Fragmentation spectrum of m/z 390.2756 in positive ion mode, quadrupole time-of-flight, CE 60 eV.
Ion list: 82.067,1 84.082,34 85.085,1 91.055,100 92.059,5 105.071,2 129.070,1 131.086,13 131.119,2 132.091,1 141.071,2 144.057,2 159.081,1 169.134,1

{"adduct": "[M+H]+", "neutral_mass": "389.2678", "precursor_ion": "C22H36N3O3+", "fragments": "131.086 C10H11+; 91.055 C7H7+; 84.082 C5H10N+", "diagnostic_ions": "91.055 = benzyl/tropylium; 84.082 = tetrahydropyridinium (piperidine type)", "formula": "C22H35N3O3", "rdbe": "7", "groups": "amide; alcohol; tertiary amine; benzene ring; piperidine", "smiles": "CC(C)NC(=O)CN(C)C1CCN(C(=O)C(C)(O)CCc2ccccc2)CC1"}
